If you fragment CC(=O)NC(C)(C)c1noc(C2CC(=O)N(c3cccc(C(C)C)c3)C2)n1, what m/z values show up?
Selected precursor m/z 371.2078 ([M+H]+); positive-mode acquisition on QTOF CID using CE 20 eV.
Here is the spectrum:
[100.076, 3] <C5H10NO+>
[202.124, 3] <C13H16NO+>
[272.140, 12] <C15H18N3O2+>
[312.172, 31] <C18H22N3O2+>
[329.198, 100] <C18H25N4O2+>
[371.209, 21] <C20H27N4O3+>
